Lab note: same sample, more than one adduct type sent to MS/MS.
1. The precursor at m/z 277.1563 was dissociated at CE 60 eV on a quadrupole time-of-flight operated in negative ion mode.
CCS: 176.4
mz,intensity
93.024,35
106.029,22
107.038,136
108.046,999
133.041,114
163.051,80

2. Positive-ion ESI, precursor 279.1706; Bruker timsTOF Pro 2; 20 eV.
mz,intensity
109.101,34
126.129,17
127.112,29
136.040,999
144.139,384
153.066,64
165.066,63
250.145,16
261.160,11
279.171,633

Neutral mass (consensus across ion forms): 278.1636 from 277.1563 as [M-H]-, 278.1633 from 279.1706 as [M+H]+
formula: C15H22N2O3
fragments: from the [M-H]- precursor, 163.051 C8H7N2O2-, 133.041 C7H5N2O-, 108.046 C6H6NO-, 107.038 C6H5NO-, 93.024 C5H3NO-
smiles: O1CCC(CNC(=O)c2c[nH]c(=O)cc2C)C1C(C)C
